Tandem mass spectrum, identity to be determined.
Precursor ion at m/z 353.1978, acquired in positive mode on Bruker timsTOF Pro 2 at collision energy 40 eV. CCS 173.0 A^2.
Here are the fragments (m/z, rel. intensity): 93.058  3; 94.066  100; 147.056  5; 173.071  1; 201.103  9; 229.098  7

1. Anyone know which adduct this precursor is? [M+H]+
2. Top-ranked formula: C20H24N4O2
3. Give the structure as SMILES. CN(Cc1cccn1C)C(=O)C1CCN(c2nc3ccccc3o2)CC1
